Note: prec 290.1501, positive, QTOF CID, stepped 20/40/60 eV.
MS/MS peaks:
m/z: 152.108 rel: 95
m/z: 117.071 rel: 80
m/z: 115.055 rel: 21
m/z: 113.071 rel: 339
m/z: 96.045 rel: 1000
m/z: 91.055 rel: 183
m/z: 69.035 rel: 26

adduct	[M+H]+
fragments	152.108 C9H14NO+; 117.071 C9H9+; 113.071 C5H9N2O+; 96.045 C5H6NO+; 91.055 C7H7+
diagnostic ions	91.055 = benzyl/tropylium
formula	C15H19N3O3
rdbe	8
groups	alcohol, urea, benzene ring
smiles	Cc1ocnc1CNC(=O)NC(CO)Cc1ccccc1
name	1-[(2S)-1-hydroxy-3-phenylpropan-2-yl]-3-[(5-methyl-1,3-oxazol-4-yl)methyl]urea
